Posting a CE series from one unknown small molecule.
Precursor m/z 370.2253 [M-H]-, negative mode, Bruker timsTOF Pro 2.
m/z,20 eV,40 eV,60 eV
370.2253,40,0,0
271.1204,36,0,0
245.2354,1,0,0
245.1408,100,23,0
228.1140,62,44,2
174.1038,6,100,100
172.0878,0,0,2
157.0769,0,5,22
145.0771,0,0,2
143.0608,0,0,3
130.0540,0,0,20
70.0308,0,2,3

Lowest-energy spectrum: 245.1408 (C13H17N4O-) on top. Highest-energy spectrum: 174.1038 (C10H12N3-) on top.
fragments: 271.1204 C14H15N4O2-, 245.1408 C13H17N4O-, 228.1140 C13H14N3O-, 174.1038 C10H12N3-, 157.0769 C10H9N2-, 130.0540 C8H6N2-
formula: C20H29N5O2
smiles: O=C(CCNC(=O)NC1CCCCC1)NCCCc1nc2ccccc2[nH]1
